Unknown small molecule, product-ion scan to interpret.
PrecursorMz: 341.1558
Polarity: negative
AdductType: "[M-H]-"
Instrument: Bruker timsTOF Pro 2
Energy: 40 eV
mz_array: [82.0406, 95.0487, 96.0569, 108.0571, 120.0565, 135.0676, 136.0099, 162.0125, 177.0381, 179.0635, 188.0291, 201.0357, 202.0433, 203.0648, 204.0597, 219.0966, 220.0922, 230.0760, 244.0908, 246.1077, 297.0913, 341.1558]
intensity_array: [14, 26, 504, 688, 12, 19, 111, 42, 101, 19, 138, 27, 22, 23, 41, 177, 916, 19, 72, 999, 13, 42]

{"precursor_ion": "C17H21N6S-", "formula": "C17H22N6S", "rdbe": "10", "groups": "aniline nitrogen; thiophene; pyrimidine", "smiles": "n1c(C2CN(c3nc(C)nc4scc(CC(C)C)c34)C2)n[nH]c1C"}
